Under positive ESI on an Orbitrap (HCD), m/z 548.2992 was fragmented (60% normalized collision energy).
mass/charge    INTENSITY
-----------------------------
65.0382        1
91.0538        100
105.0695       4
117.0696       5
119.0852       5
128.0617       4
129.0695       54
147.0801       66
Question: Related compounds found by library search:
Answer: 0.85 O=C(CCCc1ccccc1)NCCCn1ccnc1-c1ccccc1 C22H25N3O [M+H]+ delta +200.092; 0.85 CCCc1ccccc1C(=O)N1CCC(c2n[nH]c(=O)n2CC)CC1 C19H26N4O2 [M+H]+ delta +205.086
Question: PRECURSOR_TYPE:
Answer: [M+NH4]+
Question: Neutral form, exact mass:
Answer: 530.2668
Question: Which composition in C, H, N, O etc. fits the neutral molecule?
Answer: C33H38O6
Question: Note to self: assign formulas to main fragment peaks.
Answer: 147.0801 C10H11O+; 129.0695 C10H9+; 128.0617 C10H8+; 119.0852 C9H11+; 117.0696 C9H9+; 105.0695 C8H9+; 91.0538 C7H7+
Question: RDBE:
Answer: 15
Question: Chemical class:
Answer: Lipids and lipid-like molecules > Glycerolipids > Triradylcglycerols
Question: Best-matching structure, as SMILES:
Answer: O=C(CCCc1ccccc1)OCC(COC(=O)CCCc1ccccc1)OC(=O)CCCc1ccccc1
Question: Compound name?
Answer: Glycerol phenylbutyrate
